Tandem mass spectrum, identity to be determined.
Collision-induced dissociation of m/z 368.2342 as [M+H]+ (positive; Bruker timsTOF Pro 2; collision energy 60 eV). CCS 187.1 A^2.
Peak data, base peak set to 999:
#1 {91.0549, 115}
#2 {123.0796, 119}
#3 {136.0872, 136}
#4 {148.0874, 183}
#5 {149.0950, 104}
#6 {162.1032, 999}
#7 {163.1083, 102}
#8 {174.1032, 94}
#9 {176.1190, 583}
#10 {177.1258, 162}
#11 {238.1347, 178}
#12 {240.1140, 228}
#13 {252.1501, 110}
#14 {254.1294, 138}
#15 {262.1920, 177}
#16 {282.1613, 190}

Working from [M+H]+: M = 368.2342 - 1.0073 = 367.2269 Da.
Accurate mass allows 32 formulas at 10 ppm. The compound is C22H29N3O2 (+2.6 ppm, 10 rings plus double bonds).
Peak-by-peak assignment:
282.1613 C17H20N3O+, loss of C5H10O
262.1920 C15H24N3O+, loss of C7H6O
254.1294 C15H16N3O+, loss of C7H14O
240.1140 C14H14N3O+, loss of C8H16O
238.1347 C15H16N3+, loss of C7H14O2
176.1190 C10H14N3+, loss of C12H16O2
162.1032 C9H12N3+, loss of C13H18O2
148.0874 C8H10N3+, loss of C14H20O2
136.0872 C7H10N3+, loss of C15H20O2
Suggested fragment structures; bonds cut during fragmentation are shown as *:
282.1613 *C1CCCCn2c1nnc2C1CCOC1c1ccccc1
262.1920 *CCC(*)c1nnc2n1CCCCC2C1CCOCC1
254.1294 *CCCn1c(*)nnc1C1CCOC1c1ccccc1
240.1140 *CCn1c(*)nnc1C1CCOC1c1ccccc1
Thus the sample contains 9-(oxan-4-yl)-3-[(2S,3R)-2-phenyloxolan-3-yl]-5H,6H,7H,8H,9H-[1,2,4]triazolo[4,3-a]azepine (C22H29N3O2), drawn as c1ccc(C2OCCC2c2nnc3n2CCCCC3C2CCOCC2)cc1.
